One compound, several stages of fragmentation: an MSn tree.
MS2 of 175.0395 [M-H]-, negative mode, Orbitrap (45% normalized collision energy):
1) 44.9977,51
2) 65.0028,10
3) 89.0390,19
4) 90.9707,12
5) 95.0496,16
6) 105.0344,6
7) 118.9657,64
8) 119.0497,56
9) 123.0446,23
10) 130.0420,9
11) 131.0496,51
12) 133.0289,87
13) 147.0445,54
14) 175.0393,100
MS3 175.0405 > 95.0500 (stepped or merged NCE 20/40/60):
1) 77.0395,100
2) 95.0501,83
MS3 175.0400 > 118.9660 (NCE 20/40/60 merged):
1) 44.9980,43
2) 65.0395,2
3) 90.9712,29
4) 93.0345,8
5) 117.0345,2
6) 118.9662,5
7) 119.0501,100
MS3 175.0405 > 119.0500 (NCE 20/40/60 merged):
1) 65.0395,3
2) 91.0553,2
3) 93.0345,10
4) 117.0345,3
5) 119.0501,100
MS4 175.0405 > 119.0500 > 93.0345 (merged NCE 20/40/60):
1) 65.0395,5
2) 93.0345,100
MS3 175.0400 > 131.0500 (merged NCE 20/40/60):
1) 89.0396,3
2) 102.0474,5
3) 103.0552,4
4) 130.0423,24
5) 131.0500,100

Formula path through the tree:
C10H7O3- -(C2O2)-> C8H7O- -(C2H2)-> C6H5O-
C10H7O3- -(CO2)-> C9H7O-
Which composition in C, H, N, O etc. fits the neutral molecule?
C10H8O3
Compound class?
Coumarins and derivatives / Hydroxycoumarins
Which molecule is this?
4-methylumbelliferone
Enter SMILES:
c1(C)cc(=O)oc2cc(O)ccc12
